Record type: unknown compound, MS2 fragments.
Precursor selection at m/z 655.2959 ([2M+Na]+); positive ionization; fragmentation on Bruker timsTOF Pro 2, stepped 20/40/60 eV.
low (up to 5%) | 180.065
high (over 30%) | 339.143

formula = C16H20N4O3
groups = ester; amide; methoxy; benzene ring
name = methyl 2-methyl-2-{[5-methyl-1-(4-methylphenyl)-1H-1,2,3-triazol-4-yl]formamido}propanoate
smiles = COC(=O)C(C)(C)NC(=O)c1nnn(-c2ccc(C)cc2)c1C
